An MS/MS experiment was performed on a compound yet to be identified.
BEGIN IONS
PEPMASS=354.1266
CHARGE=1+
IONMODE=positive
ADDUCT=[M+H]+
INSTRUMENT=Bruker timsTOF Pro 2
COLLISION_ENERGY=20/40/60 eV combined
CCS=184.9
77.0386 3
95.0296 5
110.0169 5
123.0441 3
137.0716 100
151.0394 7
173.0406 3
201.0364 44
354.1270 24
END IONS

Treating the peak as [M+H]+ leaves a neutral of 354.1266 - 1.0073 = 353.1193 Da.
Mass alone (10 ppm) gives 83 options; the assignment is C16H17F2N3O4, error +1.7 ppm, RDBE 9.
Top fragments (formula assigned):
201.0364 C9H7F2O3+, loss of C7H11N3O
151.0394 C8H7O3+, loss of C8H11F2N3O
Fragment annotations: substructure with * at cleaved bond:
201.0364 *C(=O)c1ccc(OC)c(OC(F)F)c1
151.0394 *Oc1cc(C(*)=O)ccc1OC
Result: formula C16H17F2N3O4, SMILES COc1ccc(C(=O)NCc2cc3n(n2)CCCO3)cc1OC(F)F
